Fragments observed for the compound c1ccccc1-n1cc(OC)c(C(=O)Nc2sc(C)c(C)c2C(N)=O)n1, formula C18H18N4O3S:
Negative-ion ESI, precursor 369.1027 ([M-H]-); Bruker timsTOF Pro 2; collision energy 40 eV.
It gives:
s [above 30% of base peak] at m/z 131.0380, 152.0183 [C7H6NOS-], 158.0492 [C9H6N2O-].
m [5-30%] at m/z 195.0238, 204.0238.
w [below 5%] at m/z 118.0291, 124.0219 [C6H6NS-].
